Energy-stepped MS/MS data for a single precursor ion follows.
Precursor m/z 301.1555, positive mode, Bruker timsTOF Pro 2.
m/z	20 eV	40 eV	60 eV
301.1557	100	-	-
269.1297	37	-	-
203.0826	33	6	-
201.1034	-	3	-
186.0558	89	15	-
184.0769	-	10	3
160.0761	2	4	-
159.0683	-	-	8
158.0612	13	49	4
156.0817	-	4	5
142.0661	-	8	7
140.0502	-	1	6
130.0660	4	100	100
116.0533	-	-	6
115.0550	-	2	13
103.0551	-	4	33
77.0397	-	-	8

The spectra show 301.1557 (C17H21N2O3+) as the strongest signal at low energy, with 130.0660 (C9H8N+) taking its place at high energy.
Question: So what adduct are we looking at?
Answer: [M+H]+
Question: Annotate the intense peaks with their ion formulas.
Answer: 269.1297 C16H17N2O2+, 203.0826 C11H11N2O2+, 186.0558 C11H8NO2+, 158.0612 C10H8NO+, 130.0660 C9H8N+
Question: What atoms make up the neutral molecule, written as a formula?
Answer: C17H20N2O3
Question: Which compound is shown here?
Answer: 3-methyl-2-oxo-N-[(1s,3s)-3-(methoxymethyl)cyclobutyl]-1,2-dihydroquinoline-4-carboxamide
Question: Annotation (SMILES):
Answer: c1ccc2[nH]c(=O)c(C)c(C(=O)NC3CC(COC)C3)c2c1
